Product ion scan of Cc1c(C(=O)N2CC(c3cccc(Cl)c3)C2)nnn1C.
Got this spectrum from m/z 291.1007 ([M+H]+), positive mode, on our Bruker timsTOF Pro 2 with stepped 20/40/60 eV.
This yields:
intense, over 30%: 263.0952 235.1006 234.0688 151.0322 125.0161 115.0552 110.0845 96.0451 | moderate, 5 to 30%: 180.0584 116.0625 98.0607 97.0767
Collision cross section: 170.9
